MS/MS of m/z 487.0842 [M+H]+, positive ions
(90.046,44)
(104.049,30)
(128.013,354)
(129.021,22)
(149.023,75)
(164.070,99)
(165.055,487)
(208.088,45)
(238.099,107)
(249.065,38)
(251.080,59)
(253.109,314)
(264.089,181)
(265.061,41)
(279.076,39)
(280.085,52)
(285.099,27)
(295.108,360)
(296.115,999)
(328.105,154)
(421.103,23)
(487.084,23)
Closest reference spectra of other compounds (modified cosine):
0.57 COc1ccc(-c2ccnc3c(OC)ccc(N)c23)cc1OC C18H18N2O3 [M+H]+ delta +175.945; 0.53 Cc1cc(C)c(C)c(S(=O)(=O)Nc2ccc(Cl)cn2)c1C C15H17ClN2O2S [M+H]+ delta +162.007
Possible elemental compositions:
C15H24ClF4N2O5PS (+0.2 ppm), C12H24Cl2N4O12 (+0.3 ppm), C22H19ClN4O5S (+0.9 ppm); 260 CHNOPSFCl formulas within 5 ppm
What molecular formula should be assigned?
C22H19ClN4O5S
For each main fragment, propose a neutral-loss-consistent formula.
295.108 C17H15N2O3+, 279.076 C16H11N2O3+, 90.046 C7H6+
Index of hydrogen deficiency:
15
In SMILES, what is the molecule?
COc1ccc(-c2nnc(-c3ccc(C)c(S(=O)(=O)Nc4ccc(Cl)cn4)c3)o2)cc1OC
Which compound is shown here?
N-(5-CHLOROPYRIDIN-2-YL)-5-[5-(3,4-DIMETHOXYPHENYL)-1,3,4-OXADIAZOL-2-YL]-2-METHYLBENZENE-1-SULFONAMIDE
Which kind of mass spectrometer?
Orbitrap ID-X
CE:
NCE 45
